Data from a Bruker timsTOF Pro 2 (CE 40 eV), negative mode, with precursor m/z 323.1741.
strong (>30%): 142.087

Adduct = [M-H]-
Neutral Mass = 324.1798
Formula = C15H24N4O4
Groups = carboxylic acid; methoxy; urea; piperidine; pyrazole
Smiles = COCCn1cc(CNC(=O)N2CCC(C(=O)O)C(C)C2)cn1
